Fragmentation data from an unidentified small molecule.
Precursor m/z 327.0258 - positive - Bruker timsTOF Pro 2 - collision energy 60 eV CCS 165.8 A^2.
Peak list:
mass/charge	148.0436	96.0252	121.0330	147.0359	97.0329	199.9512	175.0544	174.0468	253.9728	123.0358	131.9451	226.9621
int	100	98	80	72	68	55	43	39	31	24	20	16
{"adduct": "[M+H]+", "formula": "C12H12BrFN4O", "smiles": "CCNC(=O)Cn1cc(Br)c(-c2ccc(F)cn2)n1"}
